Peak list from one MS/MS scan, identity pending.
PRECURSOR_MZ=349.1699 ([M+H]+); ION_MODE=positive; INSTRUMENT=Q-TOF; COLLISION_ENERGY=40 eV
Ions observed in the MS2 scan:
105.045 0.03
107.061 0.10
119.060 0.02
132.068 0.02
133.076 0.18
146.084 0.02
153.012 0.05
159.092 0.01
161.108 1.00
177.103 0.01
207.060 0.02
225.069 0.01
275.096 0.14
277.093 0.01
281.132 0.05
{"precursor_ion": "C17H25N4O2S+", "formula": "C17H24N4O2S", "rdbe": "8", "groups": "aniline nitrogen; pyridine; piperidine; imidazole", "smiles": "CC(C)(C)S(=O)(=O)c1ccc(N2CCC(n3ccnc3)CC2)cn1"}
